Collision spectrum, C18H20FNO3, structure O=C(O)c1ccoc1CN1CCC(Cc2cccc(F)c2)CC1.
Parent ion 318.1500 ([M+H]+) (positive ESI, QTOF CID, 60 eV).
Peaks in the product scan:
69.0342 -- 7
79.0187 -- 3
81.0344 -- 6
82.0658 -- 3
97.0288 -- 71
109.0289 -- 4
109.0451 -- 8
123.0086 -- 5
125.0236 -- 100
194.1345 -- 3
